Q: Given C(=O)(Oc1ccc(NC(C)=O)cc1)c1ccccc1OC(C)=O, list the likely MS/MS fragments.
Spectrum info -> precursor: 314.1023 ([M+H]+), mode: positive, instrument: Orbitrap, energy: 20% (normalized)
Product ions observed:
mass/charge:
121.028, 152.070, 163.039, 272.092
height:
1000, 438, 59, 25
annotation:
C7H5O2+, C8H10NO2+, C9H7O3+, C15H14NO4+
